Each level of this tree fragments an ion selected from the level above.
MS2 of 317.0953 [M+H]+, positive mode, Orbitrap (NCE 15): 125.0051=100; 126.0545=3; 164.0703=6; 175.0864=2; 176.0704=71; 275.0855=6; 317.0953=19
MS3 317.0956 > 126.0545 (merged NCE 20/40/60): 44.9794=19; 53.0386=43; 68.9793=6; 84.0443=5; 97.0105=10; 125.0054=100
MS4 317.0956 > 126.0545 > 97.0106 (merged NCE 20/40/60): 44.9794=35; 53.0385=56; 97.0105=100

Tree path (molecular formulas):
C16H17N2O3S+ -(C10H9NOS)-> C6H8NO2+
Formula	C16H16N2O3S
Smiles	Cc1csc(C(=O)NCc2ccc(-c3c(C)noc3C)o2)c1
